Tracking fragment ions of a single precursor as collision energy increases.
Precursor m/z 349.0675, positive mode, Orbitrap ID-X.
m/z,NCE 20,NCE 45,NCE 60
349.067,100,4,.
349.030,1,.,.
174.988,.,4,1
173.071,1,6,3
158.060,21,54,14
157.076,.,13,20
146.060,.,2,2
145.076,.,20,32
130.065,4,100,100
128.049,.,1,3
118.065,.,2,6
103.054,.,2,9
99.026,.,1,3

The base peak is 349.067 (C16H17N2O3S2+) when the collision energy is low and 130.065 (C9H8N+) when it is high.
1. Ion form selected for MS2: [M+H]+
2. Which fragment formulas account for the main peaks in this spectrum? 158.060 C10H8NO+; 157.076 C10H9N2+; 145.076 C9H9N2+; 130.065 C9H8N+
3. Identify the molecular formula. C16H16N2O3S2
4. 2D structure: CCc1ccc(S(=O)(=O)NCc2cccnc2-c2ccco2)s1
